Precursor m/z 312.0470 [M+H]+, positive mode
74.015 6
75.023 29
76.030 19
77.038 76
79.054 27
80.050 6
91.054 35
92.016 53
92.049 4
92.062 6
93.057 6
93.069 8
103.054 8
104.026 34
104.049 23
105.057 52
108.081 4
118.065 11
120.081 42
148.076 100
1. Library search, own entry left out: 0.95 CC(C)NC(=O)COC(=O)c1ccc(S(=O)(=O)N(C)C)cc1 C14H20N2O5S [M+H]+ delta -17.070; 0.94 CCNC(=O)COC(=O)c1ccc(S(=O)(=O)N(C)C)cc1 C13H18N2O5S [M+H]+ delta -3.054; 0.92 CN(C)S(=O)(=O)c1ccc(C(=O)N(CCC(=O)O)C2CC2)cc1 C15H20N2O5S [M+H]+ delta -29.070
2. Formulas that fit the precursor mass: C12H13N3O3S2 (-0.4 ppm), C15H9F4NS (+1.7 ppm), C7H5F4N7O3 (+2.3 ppm); 74 CHNOPSFCl formulas within 10 ppm
3. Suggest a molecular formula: C12H13N3O3S2
4. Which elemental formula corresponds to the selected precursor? C12H14N3O3S2+
5. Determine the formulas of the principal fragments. 104.049 C7H6N+, 92.016 C2H6NOS+, 79.054 C6H7+, 77.038 C6H5+, 75.023 C6H3+
6. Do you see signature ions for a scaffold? 77.038 = phenyl
7. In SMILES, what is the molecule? CN(C)S(=O)(=O)c1ccc(C(=O)Nc2nccs2)cc1
8. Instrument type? Bruker timsTOF Pro 2
9. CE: 60 eV
10. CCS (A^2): 174.2
